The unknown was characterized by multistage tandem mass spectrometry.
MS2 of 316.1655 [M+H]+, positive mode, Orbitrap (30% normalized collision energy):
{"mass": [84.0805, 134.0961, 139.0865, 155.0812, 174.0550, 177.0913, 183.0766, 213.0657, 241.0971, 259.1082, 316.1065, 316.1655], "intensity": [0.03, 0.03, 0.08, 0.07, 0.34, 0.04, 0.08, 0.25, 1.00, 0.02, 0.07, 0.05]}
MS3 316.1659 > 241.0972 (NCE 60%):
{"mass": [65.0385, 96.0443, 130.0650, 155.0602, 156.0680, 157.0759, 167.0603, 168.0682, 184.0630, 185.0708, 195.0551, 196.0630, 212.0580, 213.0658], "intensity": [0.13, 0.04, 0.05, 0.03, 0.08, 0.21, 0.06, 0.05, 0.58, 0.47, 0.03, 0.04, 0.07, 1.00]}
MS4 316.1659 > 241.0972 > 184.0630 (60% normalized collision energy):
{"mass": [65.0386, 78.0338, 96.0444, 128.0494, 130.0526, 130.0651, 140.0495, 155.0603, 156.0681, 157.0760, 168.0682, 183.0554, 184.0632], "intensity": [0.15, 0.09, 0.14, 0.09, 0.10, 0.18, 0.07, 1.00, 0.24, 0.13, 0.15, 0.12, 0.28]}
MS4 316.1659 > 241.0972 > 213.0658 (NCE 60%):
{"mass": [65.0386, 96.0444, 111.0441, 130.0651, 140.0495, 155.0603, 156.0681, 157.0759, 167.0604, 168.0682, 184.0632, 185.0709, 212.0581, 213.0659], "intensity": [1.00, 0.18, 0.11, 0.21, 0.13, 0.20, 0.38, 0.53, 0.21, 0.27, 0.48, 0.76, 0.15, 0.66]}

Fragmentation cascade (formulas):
C17H22N3O3+ -(C3H9NO)-> C14H13N2O2+ -(C3H5O)-> C11H8N2O+
C17H22N3O3+ -(C3H9NO)-> C14H13N2O2+ -(C2H4)-> C12H9N2O2+
formula: C17H21N3O3
smiles: CCOc1ccc(Nc2ncccc2C(=O)NCC(C)O)cc1
